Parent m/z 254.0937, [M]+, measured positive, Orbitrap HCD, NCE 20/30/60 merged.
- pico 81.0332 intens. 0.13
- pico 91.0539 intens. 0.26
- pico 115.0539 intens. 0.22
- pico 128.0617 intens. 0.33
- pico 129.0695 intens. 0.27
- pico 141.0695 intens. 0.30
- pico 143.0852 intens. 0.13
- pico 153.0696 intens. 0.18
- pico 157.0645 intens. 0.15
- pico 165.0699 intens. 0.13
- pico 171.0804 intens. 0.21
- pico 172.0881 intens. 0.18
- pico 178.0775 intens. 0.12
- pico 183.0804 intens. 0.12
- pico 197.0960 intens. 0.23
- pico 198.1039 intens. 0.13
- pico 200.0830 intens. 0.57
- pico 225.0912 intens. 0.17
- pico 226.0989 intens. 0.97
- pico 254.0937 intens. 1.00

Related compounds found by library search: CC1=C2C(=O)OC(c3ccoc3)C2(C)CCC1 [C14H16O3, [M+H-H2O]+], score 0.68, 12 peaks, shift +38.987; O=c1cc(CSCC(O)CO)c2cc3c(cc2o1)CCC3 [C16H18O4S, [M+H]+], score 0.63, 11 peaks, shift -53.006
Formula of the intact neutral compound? C16H14O3
Characteristic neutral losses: CO (carbon monoxide) to 226.0989
Calc. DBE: 10
What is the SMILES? O=C1C(=Cc2ccco2)CCCC1=Cc1ccco1
